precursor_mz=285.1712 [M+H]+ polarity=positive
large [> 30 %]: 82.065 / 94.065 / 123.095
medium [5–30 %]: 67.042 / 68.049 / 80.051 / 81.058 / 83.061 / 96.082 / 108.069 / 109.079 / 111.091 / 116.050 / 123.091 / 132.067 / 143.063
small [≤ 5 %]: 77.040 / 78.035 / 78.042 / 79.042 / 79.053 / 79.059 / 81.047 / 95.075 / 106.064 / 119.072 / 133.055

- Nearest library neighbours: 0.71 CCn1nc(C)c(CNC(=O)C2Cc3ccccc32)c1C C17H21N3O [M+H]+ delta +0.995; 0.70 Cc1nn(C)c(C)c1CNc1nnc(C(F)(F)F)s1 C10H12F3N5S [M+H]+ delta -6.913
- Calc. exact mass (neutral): 284.1637
- Possible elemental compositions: C16H20N4O (+0.7 ppm), C15H24O5 (+5.5 ppm), C9H17FN10 (+6.2 ppm), C10H25ClN4O3 (+8.5 ppm); 17 CHNOPSFCl formulas within 10 ppm
- Which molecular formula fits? C16H20N4O
- Deduce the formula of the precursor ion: C16H21N4O+
- Major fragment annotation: 123.091 C7H11N2+; 116.050 C8H6N+; 94.065 C6H8N+
- What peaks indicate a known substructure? 77.040 = phenyl
- Which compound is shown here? 6-{[(1,3,5-trimethyl-1H-pyrazol-4-yl)methyl]amino}-1,2,3,4-tetrahydroquinolin-2-one
- Write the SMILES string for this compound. n1(C)nc(C)c(CNc2ccc3c(c2)CCC(=O)N3)c1C
- MS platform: Bruker timsTOF Pro 2
- Collision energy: 60 eV
- Collision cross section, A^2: 175.1
